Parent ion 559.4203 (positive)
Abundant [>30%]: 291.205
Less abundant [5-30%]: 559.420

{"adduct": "[2M+Na]+", "formula": "C15H28N2O2", "fragments": "291.205 C15H28N2NaO2+", "instrument": "Bruker timsTOF Pro 2", "collision_energy": "20 eV", "ccs": "243.3"}
